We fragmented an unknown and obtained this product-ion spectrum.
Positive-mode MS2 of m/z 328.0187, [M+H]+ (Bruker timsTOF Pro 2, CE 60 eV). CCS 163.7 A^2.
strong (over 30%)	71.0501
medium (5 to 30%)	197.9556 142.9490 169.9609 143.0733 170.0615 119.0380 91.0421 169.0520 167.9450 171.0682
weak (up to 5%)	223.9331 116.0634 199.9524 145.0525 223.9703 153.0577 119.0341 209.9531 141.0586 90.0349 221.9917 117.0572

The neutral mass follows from [M+H]+ as 328.0187 - 1.0073 = 327.0114 Da.
Elemental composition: C13H14BrNO4, +2.5 ppm, RDBE 7.
Key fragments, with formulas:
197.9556 C7H5BrNO+, loss of C6H10O3
170.0615 C11H8NO+, loss of C2H7BrO3
169.9609 C6H5BrN+, loss of C7H10O4
169.0520 C11H7NO+, loss of C2H8BrO3
143.0733 C10H9N+, loss of C3H6BrO4
119.0380 C7H5NO+, loss of C6H10BrO3
71.0501 C4H7O+, loss of C9H8BrNO3
These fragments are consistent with methyl 4-bromo-2-[(2R)-oxolane-2-amido]benzoate, C13H14BrNO4 (COC(=O)c1ccc(Br)cc1NC(=O)C1CCCO1).
